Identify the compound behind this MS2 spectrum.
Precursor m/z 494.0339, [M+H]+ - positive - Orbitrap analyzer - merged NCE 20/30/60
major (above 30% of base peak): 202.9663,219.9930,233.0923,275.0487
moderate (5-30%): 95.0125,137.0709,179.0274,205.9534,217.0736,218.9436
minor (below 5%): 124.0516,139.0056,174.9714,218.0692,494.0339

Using [M+H]+, the arithmetic 494.0339 - 1.0073 gives 493.0266 Da for M.
Mass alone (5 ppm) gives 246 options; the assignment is C21H17Cl2N3O5S, error +0.1 ppm, RDBE 14.
Annotated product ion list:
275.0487 C13H11N2O3S+, loss of C8H7Cl2NO2
233.0923 C12H13N2O3+, loss of C9H5Cl2NO2S
219.9930 C8H8Cl2NO2+, loss of C13H10N2O3S
202.9663 C8H5Cl2O2+, loss of C13H13N3O3S
179.0274 C8H7N2OS+, loss of C13H11Cl2NO4
137.0709 C7H9N2O+, loss of C14H9Cl2NO4S
95.0125 C5H3O2+, loss of C16H15Cl2N3O3S
Structural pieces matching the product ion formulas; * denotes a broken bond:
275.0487 *C(=S)Nc1cc(NC(=O)c2ccco2)ccc1OC
233.0923 *Nc1cc(NC(=O)c2ccco2)ccc1OC
219.9930 *NC(=O)c1cc(Cl)cc(Cl)c1OC
202.9663 *C(=O)c1cc(Cl)cc(Cl)c1OC
Conclusion: N-[3-({[(3,5-dichloro-2-methoxybenzoyl)amino]carbothioyl}amino)-4-methoxyphenyl]-2-furamide, C21H17Cl2N3O5S, COc1ccc(NC(=O)c2ccco2)cc1NC(=S)NC(=O)c1cc(Cl)cc(Cl)c1OC.
